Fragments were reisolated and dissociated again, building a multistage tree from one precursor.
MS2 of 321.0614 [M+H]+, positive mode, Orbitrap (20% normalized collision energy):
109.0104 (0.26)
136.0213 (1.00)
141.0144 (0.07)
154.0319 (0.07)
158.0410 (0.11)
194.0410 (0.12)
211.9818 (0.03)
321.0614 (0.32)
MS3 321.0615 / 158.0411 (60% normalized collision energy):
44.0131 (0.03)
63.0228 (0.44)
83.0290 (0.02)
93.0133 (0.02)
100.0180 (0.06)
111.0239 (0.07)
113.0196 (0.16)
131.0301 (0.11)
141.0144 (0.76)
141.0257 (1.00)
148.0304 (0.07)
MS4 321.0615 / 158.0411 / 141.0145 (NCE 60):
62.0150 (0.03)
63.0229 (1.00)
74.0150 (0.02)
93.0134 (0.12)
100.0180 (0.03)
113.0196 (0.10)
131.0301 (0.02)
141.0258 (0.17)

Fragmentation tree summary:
C14H11F2N4OS+, minus C7H5N3S gives C7H6F2NO+, minus H3N gives C7H3F2O+
{"formula": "C14H10F2N4OS", "smiles": "O=C(NCc1cn(-c2ccsc2)nn1)c1c(F)cccc1F"}
